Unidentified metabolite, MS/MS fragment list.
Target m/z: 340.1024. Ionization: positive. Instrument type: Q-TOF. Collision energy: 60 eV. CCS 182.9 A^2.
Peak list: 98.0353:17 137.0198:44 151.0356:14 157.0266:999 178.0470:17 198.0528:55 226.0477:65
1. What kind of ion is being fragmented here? [M+H]+
2. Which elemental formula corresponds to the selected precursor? C14H13F3N5O2+
3. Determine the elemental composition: C14H12F3N5O2
4. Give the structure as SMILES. Cn1c(C(=O)NCc2n[nH]c(=O)[nH]2)cc2cc(C(F)(F)F)ccc21
